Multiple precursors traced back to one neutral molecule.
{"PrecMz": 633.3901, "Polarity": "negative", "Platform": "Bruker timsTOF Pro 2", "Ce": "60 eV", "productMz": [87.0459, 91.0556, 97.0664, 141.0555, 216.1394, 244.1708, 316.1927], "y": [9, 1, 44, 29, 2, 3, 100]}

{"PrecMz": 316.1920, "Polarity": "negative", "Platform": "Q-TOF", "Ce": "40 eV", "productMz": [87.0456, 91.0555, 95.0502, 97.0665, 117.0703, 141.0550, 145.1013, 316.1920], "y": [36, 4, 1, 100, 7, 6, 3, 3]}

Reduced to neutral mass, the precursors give 317.1987 from 633.3901 as [2M-H]-, 317.1993 from 316.1920 as [M-H]-.
Question: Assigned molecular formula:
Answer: C19H27NO3
Question: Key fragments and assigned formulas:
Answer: from the [M-H]- precursor, 141.0550 C7H9O3-; 117.0703 C9H9-; 97.0665 C6H9O-; 91.0555 C7H7-
Question: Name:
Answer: 5-(4-benzylpiperidin-1-yl)-4,4-dimethyl-5-oxopentanoic acid
Question: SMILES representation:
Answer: CC(C)(CCC(=O)O)C(=O)N1CCC(Cc2ccccc2)CC1
